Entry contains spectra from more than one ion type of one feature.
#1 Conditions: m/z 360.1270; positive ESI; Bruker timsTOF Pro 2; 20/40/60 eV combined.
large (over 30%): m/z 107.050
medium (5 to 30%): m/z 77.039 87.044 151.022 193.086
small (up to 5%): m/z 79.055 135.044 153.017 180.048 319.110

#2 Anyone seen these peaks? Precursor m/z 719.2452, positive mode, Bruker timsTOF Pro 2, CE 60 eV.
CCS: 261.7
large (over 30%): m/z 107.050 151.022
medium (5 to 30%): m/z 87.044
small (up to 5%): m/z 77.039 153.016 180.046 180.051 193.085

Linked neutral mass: 359.1197 from 360.1270 as [M+H]+, 359.1190 from 719.2452 as [2M+H]+
Which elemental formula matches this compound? C19H21NO4S
What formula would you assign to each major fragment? from the [M+H]+ precursor, 193.086 C11H13O3+; 151.022 C8H7OS+; 107.050 C7H7O+; 87.044 C4H7O2+; 77.039 C6H5+
Write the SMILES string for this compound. O=C(O)CCCOc1ccc(CNC(=O)c2cc3c(s2)CCC3)cc1
